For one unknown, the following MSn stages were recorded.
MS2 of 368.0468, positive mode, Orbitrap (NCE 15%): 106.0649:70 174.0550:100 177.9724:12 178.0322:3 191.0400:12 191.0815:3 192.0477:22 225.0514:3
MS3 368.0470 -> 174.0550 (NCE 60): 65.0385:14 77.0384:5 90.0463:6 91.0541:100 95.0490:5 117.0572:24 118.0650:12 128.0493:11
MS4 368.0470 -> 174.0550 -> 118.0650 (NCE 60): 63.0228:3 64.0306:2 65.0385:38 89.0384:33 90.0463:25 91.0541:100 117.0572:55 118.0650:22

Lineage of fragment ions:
C15H15ClN3O4S+ -(C5H7ClN2O2S)-> C10H8NO2+ -(C2O2)-> C8H8N+
{"adduct": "[M+H]+", "formula": "C15H14ClN3O4S", "name": "cefaclor", "smiles": "NC(C(=O)NC1C(=O)N2C(C(=O)O)=C(Cl)CSC12)c1ccccc1"}
